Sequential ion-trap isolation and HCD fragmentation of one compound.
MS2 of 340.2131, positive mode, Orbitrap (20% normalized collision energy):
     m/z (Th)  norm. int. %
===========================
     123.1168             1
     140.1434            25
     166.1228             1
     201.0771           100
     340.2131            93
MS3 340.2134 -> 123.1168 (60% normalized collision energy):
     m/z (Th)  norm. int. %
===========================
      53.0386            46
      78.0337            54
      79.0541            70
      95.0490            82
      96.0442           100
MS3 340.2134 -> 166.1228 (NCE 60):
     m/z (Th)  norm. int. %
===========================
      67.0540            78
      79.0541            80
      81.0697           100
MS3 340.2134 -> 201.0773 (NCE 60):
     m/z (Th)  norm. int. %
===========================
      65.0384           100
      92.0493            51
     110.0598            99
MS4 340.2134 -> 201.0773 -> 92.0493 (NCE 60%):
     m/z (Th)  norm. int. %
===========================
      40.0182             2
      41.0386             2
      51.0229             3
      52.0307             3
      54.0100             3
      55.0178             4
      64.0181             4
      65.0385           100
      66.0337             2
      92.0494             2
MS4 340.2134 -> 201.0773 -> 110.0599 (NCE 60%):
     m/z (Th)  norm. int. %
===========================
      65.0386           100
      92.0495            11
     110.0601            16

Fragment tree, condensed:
C19H26N5O+ -(C10H11N5O)-> C9H15+
C19H26N5O+ -(C9H10N4)-> C10H16NO+
C19H26N5O+ -(C9H17N)-> C10H9N4O+ -(C4H3N3O)-> C6H6N+
C19H26N5O+ -(C9H17N)-> C10H9N4O+ -(C4HN3)-> C6H8NO+
- What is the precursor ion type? [M+H]+
- Based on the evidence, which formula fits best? C19H25N5O
- Proposed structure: CC1CCN(C(=O)Nc2cnn(Cc3ccccn3)c2)CC12CCC2
